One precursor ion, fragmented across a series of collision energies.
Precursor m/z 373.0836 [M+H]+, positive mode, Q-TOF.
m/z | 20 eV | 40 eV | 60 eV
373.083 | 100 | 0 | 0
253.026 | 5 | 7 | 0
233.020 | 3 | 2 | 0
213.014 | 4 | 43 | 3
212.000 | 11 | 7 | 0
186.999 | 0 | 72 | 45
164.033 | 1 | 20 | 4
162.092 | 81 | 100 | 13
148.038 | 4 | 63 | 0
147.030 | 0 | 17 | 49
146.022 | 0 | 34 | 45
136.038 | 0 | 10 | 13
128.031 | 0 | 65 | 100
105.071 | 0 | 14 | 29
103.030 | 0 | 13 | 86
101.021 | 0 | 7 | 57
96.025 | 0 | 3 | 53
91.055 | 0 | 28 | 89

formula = C16H15F3N2O3S
smiles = O=S(=O)(c1cccnc1C(F)(F)F)N1CCOCC1c1ccccc1
